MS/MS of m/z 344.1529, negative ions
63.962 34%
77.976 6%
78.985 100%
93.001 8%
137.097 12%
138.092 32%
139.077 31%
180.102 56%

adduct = [M-H]-
formula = C16H27NO5S
fragments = 180.102 C10H14NO2-, 139.077 C8H11O2-, 138.092 C8H12NO-, 78.985 CH3O2S-, 63.962 O2S-
smiles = CS(=O)(=O)CC1CCCN1C(=O)CC1(CC(=O)O)CCCCC1
instrument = Bruker timsTOF Pro 2
collision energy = 60 eV
ccs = 179.2
